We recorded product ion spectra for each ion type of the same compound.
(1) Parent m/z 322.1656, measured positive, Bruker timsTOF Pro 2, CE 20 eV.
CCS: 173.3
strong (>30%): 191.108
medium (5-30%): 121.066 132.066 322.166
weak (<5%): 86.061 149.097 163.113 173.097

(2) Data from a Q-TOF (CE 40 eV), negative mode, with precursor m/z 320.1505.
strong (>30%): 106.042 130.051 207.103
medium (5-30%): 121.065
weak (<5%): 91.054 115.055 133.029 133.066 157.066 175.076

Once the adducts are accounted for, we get 321.1583 from 322.1656 as [M+H]+; 321.1578 from 320.1505 as [M-H]-.
Question: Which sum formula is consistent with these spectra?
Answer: C17H23NO5
Question: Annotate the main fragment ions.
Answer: from the [M-H]- precursor, 175.076 C11H11O2-, 130.051 C5H8NO3-, 121.065 C8H9O-, 106.042 C7H6O-
Question: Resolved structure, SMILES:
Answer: COc1ccccc1CC(C)CC(=O)N1CCOCC1C(=O)O
